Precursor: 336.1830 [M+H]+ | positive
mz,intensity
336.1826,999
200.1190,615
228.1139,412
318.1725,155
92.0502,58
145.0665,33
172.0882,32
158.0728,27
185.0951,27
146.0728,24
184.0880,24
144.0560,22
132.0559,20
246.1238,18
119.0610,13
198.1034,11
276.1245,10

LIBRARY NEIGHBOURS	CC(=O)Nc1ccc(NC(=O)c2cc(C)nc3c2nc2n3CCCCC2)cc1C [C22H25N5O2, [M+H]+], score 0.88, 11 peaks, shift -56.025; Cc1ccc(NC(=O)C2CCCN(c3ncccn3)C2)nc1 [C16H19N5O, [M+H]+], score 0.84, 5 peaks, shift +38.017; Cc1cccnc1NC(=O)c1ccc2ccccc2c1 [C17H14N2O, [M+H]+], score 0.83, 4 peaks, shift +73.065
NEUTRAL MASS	335.1746
CANDIDATE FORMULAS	C8H24ClF2N9O (-0.9 ppm), C18H26ClN3O (-2.1 ppm), C19H21N5O (+3.3 ppm), C11H22F5N5O (+3.8 ppm), C11H25N7O3S (+5.3 ppm); 25 CHNOPSFCl formulas within 10 ppm
FORMULA	C19H21N5O
PRECURSOR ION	C19H22N5O+
FRAGMENTS	318.1725 C19H20N5+, 228.1139 C13H14N3O+, 200.1190 C12H14N3+, 172.0882 C10H10N3+, 92.0502 C6H6N+
NEUTRAL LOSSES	H2O (water) to 318.1725
RDBE	12
SMILES	C1CCCCc2nc3c(C(=O)NCc4ccncc4)cc(C)nc3n21
INSTRUMENT	Bruker timsTOF Pro 2
COLLISION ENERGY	stepped 20/40/60 eV
CCS	188.0
